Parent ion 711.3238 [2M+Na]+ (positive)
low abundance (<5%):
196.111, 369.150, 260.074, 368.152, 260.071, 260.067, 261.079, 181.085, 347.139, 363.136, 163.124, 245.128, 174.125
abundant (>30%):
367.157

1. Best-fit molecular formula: C18H24N4OS
2. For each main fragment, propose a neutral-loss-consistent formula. 367.157 C18H24N4NaOS+
3. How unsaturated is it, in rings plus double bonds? 9
4. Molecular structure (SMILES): Cc1ncc(CNC(=O)NC(C)c2cccc(N3CCCC3)c2)s1
5. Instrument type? Bruker timsTOF Pro 2
6. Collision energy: 60 eV
7. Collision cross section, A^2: 255.7
